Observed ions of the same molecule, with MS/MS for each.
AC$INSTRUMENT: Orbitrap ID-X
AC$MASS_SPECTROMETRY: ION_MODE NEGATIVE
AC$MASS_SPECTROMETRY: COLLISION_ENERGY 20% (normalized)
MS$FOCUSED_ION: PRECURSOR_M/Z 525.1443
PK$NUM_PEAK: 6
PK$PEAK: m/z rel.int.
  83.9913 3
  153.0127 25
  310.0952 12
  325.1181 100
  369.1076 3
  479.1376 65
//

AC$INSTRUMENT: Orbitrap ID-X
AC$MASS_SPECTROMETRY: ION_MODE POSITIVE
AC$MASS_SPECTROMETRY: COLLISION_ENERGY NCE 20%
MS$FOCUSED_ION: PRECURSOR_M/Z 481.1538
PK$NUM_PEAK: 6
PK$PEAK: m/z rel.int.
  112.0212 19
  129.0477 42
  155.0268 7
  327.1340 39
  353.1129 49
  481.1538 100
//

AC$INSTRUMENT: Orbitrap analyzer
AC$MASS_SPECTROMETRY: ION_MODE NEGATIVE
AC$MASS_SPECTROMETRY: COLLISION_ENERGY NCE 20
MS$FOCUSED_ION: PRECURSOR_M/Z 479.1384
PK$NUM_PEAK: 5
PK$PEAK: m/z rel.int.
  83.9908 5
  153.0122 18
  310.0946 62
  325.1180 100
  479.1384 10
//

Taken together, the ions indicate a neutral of 480.1461 from 525.1443 as [M+HCOO]-; 480.1465 from 481.1538 as [M+H]+; 480.1457 from 479.1384 as [M-H]-.
- what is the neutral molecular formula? C24H24N4O5S
- Main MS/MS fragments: from the [M-H]- precursor, 325.1180 C18H17N2O4-, 310.0946 C17H14N2O4-, 153.0122 C6H5N2OS-, 83.9908 C3H2NS-
- Structure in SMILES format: COc1cc(Oc2ccnc3cc(OC)c(OC)cc23)ccc1NC(=O)NC(C)c1nccs1
